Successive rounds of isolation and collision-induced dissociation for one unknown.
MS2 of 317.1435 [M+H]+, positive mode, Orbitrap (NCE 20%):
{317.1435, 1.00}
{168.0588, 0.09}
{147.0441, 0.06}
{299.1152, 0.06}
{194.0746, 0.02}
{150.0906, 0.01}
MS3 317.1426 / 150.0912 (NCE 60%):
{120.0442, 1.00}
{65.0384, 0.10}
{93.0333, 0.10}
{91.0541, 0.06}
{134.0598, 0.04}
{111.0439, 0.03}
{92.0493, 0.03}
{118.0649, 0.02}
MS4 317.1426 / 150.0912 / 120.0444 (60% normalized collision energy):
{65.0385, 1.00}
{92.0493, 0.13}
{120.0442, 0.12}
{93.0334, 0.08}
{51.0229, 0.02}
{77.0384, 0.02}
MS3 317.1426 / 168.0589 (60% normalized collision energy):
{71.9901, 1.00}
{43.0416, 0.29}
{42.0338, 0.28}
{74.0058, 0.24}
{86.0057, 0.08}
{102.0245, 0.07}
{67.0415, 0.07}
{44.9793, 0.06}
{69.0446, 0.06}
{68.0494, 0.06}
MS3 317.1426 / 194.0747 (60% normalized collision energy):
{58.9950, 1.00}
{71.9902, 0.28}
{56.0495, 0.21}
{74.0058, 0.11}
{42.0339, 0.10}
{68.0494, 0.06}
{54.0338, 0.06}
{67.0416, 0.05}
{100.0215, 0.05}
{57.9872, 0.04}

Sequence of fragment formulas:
C16H21N4OS+, minus C7H9N3S gives C9H12NO+, minus C2H6 gives C7H6NO+
C16H21N4OS+, minus C9H11NO gives C7H10N3S+
C16H21N4OS+, minus C7H9NO gives C9H12N3S+
Formula	C16H20N4OS
Smiles	COc1ccccc1N1CCN(c2nnc(C3CC3)s2)CC1
